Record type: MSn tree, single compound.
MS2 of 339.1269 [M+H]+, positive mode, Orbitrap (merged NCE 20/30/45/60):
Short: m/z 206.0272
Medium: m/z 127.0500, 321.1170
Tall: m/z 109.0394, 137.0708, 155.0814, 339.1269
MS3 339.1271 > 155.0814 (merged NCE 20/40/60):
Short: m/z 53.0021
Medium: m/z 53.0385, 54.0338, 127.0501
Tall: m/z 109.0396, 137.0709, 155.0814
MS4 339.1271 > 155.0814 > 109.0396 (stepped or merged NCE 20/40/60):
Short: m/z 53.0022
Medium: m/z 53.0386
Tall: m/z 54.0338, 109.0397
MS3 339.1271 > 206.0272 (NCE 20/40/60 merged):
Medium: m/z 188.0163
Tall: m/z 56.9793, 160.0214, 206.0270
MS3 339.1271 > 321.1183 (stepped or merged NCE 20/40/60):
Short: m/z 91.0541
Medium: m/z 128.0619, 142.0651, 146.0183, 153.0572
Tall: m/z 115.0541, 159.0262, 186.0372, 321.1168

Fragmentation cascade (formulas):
C18H19N4OS+ -(C10H13)-> C8H6N4OS+
C18H19N4OS+ -(H2O)-> C18H17N4S+
Question: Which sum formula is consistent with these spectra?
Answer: C18H18N4OS
Question: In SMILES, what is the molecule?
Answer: CCn1nc(C(=O)Nc2nc3c(s2)CCc2ccccc2-3)cc1C
